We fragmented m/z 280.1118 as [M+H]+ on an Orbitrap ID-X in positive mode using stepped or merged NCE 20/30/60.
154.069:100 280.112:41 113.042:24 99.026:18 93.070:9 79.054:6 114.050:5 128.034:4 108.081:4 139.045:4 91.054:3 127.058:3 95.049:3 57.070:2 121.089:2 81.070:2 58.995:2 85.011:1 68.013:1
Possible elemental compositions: C11H11F2N7 (+0.4 ppm), C7H16F3N3O5 (+1.1 ppm), C13H17N3O2S (+1.3 ppm), C10H18FN3O3S (-2.7 ppm), C12H19ClFNO3 (+2.8 ppm); 12 CHNOPSFCl formulas within 5 ppm. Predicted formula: C13H17N3O2S. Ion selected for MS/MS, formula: C13H18N3O2S+. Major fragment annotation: 154.069 C8H12NS+, 139.045 C7H9NS+. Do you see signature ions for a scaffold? 57.070 = butyl cation. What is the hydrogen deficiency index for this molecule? 7. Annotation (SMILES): Cc1ocnc1C(=O)NCc1nc(C(C)(C)C)cs1.
